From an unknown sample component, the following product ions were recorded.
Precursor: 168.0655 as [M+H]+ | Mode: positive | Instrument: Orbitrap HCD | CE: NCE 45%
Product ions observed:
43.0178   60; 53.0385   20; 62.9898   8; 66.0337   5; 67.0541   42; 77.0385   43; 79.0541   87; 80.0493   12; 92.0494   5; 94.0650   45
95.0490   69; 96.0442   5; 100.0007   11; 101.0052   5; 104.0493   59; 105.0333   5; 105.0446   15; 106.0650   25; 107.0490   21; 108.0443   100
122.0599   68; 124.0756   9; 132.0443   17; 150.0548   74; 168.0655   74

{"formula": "C8H9NO3", "smiles": "Cc1cc(=O)[nH]c(C)c1C(=O)O"}
